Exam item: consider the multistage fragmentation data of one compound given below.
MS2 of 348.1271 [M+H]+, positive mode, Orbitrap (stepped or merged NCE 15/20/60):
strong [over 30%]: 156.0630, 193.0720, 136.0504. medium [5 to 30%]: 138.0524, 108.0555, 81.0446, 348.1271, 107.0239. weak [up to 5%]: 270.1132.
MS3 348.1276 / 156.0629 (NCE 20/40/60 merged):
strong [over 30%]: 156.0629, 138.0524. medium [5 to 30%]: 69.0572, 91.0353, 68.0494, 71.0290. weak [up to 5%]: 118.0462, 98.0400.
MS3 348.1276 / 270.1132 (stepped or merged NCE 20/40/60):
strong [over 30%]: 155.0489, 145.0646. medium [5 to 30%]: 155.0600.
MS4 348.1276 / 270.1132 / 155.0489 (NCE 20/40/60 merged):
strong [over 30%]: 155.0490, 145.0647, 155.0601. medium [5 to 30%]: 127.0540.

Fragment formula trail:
C13H17F3N5O3+, minus C8H8N4O2 gives C5H9F3NO+
What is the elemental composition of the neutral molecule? C13H16F3N5O3
Which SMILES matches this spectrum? Cn1c(=O)c2[nH]c(CN3CCC(O)(C(F)(F)F)C3)nc2n(C)c1=O
